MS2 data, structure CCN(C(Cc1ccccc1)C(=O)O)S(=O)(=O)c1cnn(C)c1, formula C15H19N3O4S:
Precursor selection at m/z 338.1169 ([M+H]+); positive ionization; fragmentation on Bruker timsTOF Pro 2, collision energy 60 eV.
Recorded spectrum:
moderate [5 to 30%]: [77.0388 [C6H5+]; 83.0610 [C4H7N2+]; 148.1129 [C10H14N+]; 105.0708 [C8H9+]; 97.0400; 79.0549 [C6H7+]; 104.0496; 93.0711 [C7H9+]; 130.0649 [C9H8N+]; 102.0471 [C8H6+]; 163.0212; 117.0564]
intense [over 30%]: [82.0530 [C4H6N2+]; 103.0545 [C8H7+]; 120.0807 [C8H10N+]; 81.0452 [C4H5N2+]; 119.0728 [C8H9N+]; 91.0545 [C7H7+]; 118.0657 [C8H8N+]; 145.0072 [C4H5N2O2S+]]
